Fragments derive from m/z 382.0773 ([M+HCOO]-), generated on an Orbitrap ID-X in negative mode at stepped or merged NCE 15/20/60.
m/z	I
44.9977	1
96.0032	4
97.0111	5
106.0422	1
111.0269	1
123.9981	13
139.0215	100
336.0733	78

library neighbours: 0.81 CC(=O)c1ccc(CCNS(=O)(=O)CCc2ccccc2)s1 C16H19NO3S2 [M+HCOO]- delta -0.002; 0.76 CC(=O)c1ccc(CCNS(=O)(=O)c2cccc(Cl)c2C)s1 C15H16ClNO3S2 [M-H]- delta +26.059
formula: C16H19NO3S2
precursor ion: C17H20NO5S2-
fragments: 139.0215 C7H7OS-, 123.9981 C6H4OS-, 97.0111 C5H5S-
smiles: N(CCc1ccc(C(C)=O)s1)S(=O)(=O)Cc1cccc(C)c1
name: N-(2-(5-acetylthiophen-2-yl)ethyl)-1-(m-tolyl)methanesulfonamide
